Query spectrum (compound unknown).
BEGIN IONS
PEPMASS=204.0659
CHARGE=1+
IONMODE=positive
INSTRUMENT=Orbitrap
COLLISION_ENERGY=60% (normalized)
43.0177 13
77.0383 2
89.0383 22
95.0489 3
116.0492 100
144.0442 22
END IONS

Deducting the [M+H]+ adduct from the precursor gives 204.0659 - 1.0073 = 203.0586 Da.
4 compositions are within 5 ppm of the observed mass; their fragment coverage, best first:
C11H9NO3 +1.9 ppm, 100%
C9H11F2NS +2.9 ppm, 15%
C8H10FNO4 -3.8 ppm, 11%
C6H12F3NOS -2.7 ppm, 8%
Second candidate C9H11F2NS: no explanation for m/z 144.0442. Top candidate C11H9NO3: C9H6NO+.
Fragment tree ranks C11H9NO3 first (+1.9 ppm, RDBE 8).
The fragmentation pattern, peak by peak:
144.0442 C9H6NO+, loss of C2H4O2
116.0492 C8H6N+, loss of C3H4O3
Bond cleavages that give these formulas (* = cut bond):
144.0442 *c1nc(-c2ccccc2)oc1*
Verdict: Cc1oc(-c2ccccc2)nc1C(=O)O (formula C11H9NO3).
